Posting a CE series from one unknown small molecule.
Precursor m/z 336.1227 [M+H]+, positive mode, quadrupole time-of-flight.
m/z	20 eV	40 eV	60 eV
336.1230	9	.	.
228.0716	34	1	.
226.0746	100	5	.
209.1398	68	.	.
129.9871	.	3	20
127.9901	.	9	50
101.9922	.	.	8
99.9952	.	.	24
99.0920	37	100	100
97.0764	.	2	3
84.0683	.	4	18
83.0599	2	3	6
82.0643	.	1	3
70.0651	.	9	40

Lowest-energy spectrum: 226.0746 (C10H13ClN3O+) on top. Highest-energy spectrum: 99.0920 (C5H11N2+) on top.
formula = C15H18ClN5O2
smiles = O=C(c1cc(Cl)c[nH]1)N1CCN(Cc2noc(C3CC3)n2)CC1
